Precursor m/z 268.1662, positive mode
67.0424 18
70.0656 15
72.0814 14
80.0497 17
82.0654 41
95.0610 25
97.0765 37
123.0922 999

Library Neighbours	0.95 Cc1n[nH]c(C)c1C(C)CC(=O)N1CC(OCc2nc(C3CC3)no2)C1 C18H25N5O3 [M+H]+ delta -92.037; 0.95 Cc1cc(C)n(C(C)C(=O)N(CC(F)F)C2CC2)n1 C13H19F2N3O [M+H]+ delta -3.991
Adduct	[M+H]+
Neutral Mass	267.1583
Formula	C13H21N3O3
Fragments	123.0922 C7H11N2+, 97.0765 C5H9N2+, 82.0654 C5H8N+
Rdbe	5
Smiles	CCCN(CC(=O)O)C(=O)C(C)n1nc(C)cc1C
Instrument	Bruker timsTOF Pro 2
Collision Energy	40 eV
Ccs	159.8
